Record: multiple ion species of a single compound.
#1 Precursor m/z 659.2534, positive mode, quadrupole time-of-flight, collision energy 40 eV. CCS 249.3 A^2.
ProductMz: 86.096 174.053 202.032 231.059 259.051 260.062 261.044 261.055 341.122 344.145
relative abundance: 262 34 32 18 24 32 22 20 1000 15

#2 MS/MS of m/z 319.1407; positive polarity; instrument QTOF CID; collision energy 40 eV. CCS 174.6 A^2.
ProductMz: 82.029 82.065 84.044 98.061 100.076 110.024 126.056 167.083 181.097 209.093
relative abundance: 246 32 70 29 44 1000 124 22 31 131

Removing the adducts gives 318.1321 from 659.2534 as [2M+Na]+, 318.1334 from 319.1407 as [M+H]+.
Formula: C15H18N4O4
Fragments: from the [M+H]+ precursor, 209.093 C10H13N2O3+; 126.056 C6H8NO2+; 110.024 C5H4NO2+; 84.044 C4H6NO+; 82.029 C4H4NO+
Smiles: Cc1cc(C(=O)N2CCOC(C)C2c2nc(C3CC3)no2)on1
Name: (2R,3S)-3-(3-cyclopropyl-1,2,4-oxadiazol-5-yl)-2-methyl-4-(3-methyl-1,2-oxazole-5-carbonyl)morpholine
